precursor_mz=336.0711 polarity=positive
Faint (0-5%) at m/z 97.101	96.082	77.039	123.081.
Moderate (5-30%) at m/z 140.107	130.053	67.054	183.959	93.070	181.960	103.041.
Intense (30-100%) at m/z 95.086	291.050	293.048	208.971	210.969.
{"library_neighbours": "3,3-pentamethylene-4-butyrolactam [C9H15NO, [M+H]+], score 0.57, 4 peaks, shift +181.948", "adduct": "[M+H]+", "formula": "C15H18BrN3O", "neutral_losses": "CH3NO (formamide (or NH3 + CO)) to 291.050", "groups": "amide; aniline nitrogen; nitrile; benzene ring; aryl bromide", "smiles": "N#Cc1cc(Br)ccc1NCC1CCC(C(N)=O)CC1", "instrument": "Bruker timsTOF Pro 2", "collision_energy": "20/40/60 eV combined", "ccs": "169.6"}
